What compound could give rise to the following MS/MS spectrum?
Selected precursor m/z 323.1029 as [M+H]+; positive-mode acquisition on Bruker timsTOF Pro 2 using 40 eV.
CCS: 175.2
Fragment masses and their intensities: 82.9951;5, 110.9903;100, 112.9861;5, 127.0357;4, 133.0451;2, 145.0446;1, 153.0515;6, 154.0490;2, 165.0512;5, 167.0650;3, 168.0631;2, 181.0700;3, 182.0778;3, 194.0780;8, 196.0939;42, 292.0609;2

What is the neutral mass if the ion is [M+H]+? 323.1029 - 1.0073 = 322.0956 Da.
Accurate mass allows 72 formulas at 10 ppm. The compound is C16H16F2N2OS (+1.5 ppm, 9 rings plus double bonds).
The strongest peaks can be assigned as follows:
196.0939 C11H12F2N+, loss of C5H5NOS
194.0780 C11H10F2N+, loss of C5H7NOS
165.0512 C10H7F2+, loss of C6H10N2OS
153.0515 C9H7F2+, loss of C7H10N2OS
127.0357 C7H5F2+, loss of C9H12N2OS
110.9903 C5H3OS+, loss of C11H14F2N2
82.9951 C4H3S+, loss of C12H14F2N2O
The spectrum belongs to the C16H16F2N2OS compound CN1CCC(NC(=O)c2ccsc2)C1c1ccc(F)c(F)c1.
